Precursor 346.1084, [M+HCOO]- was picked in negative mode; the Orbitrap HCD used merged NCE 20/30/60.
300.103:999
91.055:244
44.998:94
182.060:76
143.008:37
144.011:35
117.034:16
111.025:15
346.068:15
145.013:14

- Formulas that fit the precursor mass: C20H15NO2 (-0.3 ppm), C12H19N3O4S (+1.9 ppm), C7H20ClN7O2S (+4.7 ppm); 23 CHNOPSFCl formulas within 5 ppm
- Proposed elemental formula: C20H15NO2
- What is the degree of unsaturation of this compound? 14
- Which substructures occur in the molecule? amide, benzene ring, furan
- Output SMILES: O=C(Cc1ccccc1)Nc1ccc2c(c1)oc1ccccc12
